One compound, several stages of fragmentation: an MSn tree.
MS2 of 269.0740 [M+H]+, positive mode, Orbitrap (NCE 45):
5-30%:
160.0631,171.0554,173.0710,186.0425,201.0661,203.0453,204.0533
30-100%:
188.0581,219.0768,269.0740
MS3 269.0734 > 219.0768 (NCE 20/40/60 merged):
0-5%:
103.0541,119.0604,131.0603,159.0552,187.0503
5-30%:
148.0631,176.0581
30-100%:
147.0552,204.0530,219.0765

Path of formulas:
C12H11F2N2O3+ -(CF2)-> C11H11N2O3+
Question: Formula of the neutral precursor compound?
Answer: C12H10F2N2O3
Question: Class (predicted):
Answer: Pyridazines and derivatives
Question: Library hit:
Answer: zardaverine
Question: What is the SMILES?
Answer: [nH]1nc(-c2ccc(OC(F)F)c(OC)c2)ccc1=O
